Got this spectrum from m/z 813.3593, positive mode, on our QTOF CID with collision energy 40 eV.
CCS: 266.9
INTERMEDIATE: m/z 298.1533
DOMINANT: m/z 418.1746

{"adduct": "[2M+Na]+", "neutral_mass": "395.1845", "formula": "C22H25N3O4", "smiles": "O=C(NCc1ccc(OCC2CC2)nc1)C1CCCN1C(=O)c1ccccc1O", "name": "N-{[6-(cyclopropylmethoxy)pyridin-3-yl]methyl}-1-(2-hydroxybenzoyl)pyrrolidine-2-carboxamide"}
